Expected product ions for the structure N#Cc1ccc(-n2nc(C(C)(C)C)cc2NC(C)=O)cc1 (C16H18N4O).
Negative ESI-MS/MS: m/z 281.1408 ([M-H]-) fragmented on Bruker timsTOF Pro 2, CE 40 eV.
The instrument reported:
strong (>30%): 117.045 [C7H5N2-] 118.029 206.059 239.130 [C14H15N4-] 247.098 [C15H11N4-] 263.130 [C16H15N4-] 265.109 [C15H13N4O-]
medium (5-30%): 102.034 [C7H4N-] 162.103 [C9H12N3-] 166.041 [C10H4N3-] 209.046 [C11H5N4O-] 223.098 [C13H11N4-]
